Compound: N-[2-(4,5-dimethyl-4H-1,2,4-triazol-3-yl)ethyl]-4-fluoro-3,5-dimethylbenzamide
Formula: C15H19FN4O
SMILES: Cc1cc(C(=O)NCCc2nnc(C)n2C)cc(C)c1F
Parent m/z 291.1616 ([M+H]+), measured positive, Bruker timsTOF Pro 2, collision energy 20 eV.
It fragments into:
| Peak m/z | Intensity | annotation |
| ---: | ---: | ---: |
| 124.088 | 100 |  |
| 291.162 | 71 | C15H20FN4O+ |
| 151.056 | 21 | C9H8FO+ |
| 273.152 | 13 | C15H18FN4+ |
CCS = 175.0
